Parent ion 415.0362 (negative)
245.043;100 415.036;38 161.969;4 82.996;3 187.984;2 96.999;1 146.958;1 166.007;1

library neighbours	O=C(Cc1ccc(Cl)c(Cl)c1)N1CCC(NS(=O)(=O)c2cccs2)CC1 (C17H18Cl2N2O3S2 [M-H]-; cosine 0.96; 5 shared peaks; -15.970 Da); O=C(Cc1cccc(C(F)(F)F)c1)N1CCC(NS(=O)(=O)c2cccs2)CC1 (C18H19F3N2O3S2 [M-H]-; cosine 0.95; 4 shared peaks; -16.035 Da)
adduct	[M-H]-
neutral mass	416.0431
formula	C17H18ClFN2O3S2
precursor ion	C17H17ClFN2O3S2-
fragments	161.969 C4H4NO2S2-, 82.996 C4H3S-
smiles	O=C(Cc1c(F)cccc1Cl)N1CCC(NS(=O)(=O)c2cccs2)CC1
name	N-{1-[2-(2-chloro-6-fluorophenyl)acetyl]piperidin-4-yl}thiophene-2-sulfonamide
instrument	Bruker timsTOF Pro 2
collision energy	20/40/60 eV combined
ccs	197.7
